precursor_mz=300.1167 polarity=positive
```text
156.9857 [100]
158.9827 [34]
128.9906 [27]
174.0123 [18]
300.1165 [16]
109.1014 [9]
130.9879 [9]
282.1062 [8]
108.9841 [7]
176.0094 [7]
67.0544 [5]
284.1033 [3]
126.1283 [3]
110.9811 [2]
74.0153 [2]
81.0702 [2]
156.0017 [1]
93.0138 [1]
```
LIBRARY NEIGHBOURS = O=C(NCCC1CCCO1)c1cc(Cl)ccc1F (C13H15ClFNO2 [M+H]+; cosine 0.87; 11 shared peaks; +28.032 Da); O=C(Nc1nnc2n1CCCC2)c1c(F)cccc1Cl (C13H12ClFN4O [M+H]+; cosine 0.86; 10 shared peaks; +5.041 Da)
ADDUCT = [M+H]+
NEUTRAL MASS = 299.1088
FORMULA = C15H19ClFNO2
PRECURSOR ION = C15H20ClFNO2+
FRAGMENTS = 282.1062 C15H18ClFNO+, 174.0123 C7H6ClFNO+, 156.9857 C7H3ClFO+, 128.9906 C6H3ClF+, 126.1283 C8H16N+, 109.1014 C8H13+, 108.9841 C6H2Cl+, 67.0544 C5H7+
SMILES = O=C(NC(CO)CC1CCCC1)c1c(F)cccc1Cl
INSTRUMENT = Bruker timsTOF Pro 2
COLLISION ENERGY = stepped 20/40/60 eV
CCS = 167.3
